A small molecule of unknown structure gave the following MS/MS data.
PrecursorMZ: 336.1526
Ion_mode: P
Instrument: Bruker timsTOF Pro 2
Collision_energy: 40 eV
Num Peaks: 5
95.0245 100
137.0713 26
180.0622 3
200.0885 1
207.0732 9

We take [M+H]+, so the intact neutral weighs 336.1526 - 1.0073 = 335.1453 Da.
Taking C17H19F2N3O2 from the 45 candidates at 10 ppm (+2.4 ppm error, RDBE 9).
The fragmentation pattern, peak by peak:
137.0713 C7H9N2O+, loss of C10H11F2NO
95.0245 C4H3N2O+, loss of C13H17F2NO
Cleaved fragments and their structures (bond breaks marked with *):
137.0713 *C(=O)c1cnn(C(C)C)c1
95.0245 *C(=O)c1cnn(*)c1
Formula C17H19F2N3O2 - structure CC(C)n1cc(C(=O)N2CCOC(c3ccc(F)c(F)c3)C2)cn1.
